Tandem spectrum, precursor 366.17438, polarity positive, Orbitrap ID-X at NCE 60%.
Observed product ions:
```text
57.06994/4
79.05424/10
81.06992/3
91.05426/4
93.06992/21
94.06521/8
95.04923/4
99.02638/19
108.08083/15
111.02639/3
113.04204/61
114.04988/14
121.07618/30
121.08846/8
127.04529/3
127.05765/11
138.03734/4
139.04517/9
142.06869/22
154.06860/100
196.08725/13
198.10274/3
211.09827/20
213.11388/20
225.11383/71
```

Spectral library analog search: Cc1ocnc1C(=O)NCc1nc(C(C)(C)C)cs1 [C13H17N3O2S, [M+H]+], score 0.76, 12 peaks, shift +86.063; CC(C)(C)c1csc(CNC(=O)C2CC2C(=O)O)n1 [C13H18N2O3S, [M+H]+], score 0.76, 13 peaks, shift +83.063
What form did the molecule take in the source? [M+H]+
What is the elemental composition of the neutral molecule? C20H23N5S
What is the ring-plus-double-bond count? 12
Inferred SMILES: CC(C)(C)c1csc(CNc2nc(-c3cccnc3)nc3c2CCC3)n1
